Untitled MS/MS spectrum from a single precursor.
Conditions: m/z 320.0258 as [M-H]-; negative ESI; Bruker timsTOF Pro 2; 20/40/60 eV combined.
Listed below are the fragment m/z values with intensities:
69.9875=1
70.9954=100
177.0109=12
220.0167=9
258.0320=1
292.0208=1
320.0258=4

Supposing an [M-H]- ion, M works out to 320.0258 + 1.0073 = 321.0331 Da.
formula_candidates=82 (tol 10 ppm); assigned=C14H12ClN3O2S; error=-2.5 ppm; rdbe=10
Product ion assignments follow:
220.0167 C11H7ClNO2-, loss of C3H4N2S
177.0109 C10H6ClO-, loss of C4H5N3OS
Q: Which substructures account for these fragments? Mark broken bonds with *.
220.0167 *C(=O)NC(C)c1cc2cc(Cl)ccc2o1
177.0109 *C(C)c1cc2cc(Cl)ccc2o1
Identity: N-[1-(5-chloro-1-benzofuran-2-yl)ethyl]-4-methyl-1,2,3-thiadiazole-5-carboxamide, C14H12ClN3O2S, structure C(=O)(NC(C)c1cc2cc(Cl)ccc2o1)c1snnc1C.
